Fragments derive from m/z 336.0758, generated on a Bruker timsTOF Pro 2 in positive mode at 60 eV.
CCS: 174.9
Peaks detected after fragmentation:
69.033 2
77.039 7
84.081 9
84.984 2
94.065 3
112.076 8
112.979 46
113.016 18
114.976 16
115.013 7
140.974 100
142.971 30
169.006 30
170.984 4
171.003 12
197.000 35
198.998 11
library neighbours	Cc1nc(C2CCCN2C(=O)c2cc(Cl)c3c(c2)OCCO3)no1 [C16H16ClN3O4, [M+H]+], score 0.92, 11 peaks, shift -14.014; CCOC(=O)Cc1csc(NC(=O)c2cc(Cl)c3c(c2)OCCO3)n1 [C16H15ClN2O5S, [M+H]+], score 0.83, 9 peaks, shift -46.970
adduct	[M+H]+
neutral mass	335.0673
formula	C15H14ClN3O4
diagnostic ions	77.039 = phenyl
rdbe	10
name	3-[1-(8-chloro-2,3-dihydro-1,4-benzodioxine-6-carbonyl)pyrrolidin-2-yl]-1,2,4-oxadiazole
smiles	O=C(c1cc(Cl)c2c(c1)OCCO2)N1CCCC1c1ncon1
